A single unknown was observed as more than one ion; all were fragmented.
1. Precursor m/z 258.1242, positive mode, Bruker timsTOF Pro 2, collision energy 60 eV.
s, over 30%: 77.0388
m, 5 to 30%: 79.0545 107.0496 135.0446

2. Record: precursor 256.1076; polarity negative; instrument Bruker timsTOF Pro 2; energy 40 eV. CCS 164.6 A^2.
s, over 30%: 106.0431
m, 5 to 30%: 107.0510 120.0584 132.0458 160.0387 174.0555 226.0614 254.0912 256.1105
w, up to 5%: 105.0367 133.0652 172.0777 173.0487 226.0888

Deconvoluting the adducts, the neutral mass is 257.1169 from 258.1242 as [M+H]+; 257.1149 from 256.1076 as [M-H]-.
Formula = C14H15N3O2
Fragments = from the [M+H]+ precursor, 135.0446 C8H7O2+, 107.0496 C7H7O+, 79.0545 C6H7+, 77.0388 C6H5+
Smiles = Cc1ccc(C(=O)N2CCCc3n[nH]cc32)cc1O
